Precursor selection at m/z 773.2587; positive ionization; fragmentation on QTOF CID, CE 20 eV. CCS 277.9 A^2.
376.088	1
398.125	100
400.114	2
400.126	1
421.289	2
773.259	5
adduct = [2M+Na]+
formula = C19H22ClN3O3
precursor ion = C38H44Cl2N6NaO6+
